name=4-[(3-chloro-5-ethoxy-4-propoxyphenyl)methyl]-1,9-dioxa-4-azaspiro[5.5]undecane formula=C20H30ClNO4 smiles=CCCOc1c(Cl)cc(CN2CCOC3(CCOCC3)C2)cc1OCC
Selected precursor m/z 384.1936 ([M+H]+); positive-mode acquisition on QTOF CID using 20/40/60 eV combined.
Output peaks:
157.0055;100
185.0369;71
227.0839;33
384.1944;3
121.0290;3
Collision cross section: 198.8
